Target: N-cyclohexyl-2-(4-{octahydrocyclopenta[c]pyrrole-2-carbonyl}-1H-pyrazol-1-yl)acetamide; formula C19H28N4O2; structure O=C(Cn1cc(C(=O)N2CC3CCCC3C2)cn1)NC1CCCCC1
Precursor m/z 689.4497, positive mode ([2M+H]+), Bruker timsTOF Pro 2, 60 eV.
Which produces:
345.2294 (999, C19H29N4O2+), 263.1498 (438, C13H19N4O2+), 234.1236 (93, C12H16N3O2+), 152.0457 (44, C6H6N3O2+)
